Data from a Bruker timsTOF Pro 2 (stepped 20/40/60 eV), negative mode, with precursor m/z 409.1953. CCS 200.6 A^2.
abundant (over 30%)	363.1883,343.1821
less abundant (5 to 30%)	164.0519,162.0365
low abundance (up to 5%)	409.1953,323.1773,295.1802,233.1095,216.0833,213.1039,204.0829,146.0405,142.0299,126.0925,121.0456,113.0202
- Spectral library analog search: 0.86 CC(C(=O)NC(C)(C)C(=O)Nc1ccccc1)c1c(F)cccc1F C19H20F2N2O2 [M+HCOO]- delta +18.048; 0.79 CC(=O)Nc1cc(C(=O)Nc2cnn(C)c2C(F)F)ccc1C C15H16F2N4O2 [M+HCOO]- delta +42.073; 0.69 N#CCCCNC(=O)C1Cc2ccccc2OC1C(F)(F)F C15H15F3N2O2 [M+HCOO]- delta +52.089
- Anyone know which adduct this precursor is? [M+HCOO]-
- Which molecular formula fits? C20H26F2N2O2
- Exercise: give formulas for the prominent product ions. 363.1883 C20H25F2N2O2-; 343.1821 C20H24FN2O2-; 164.0519 C9H7FNO-; 162.0365 C9H5FNO-; 126.0925 C7H12NO-
- Structure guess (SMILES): O=C(CCc1cccc(F)c1F)NC1CCN(C(=O)C2CCCCC2)C1
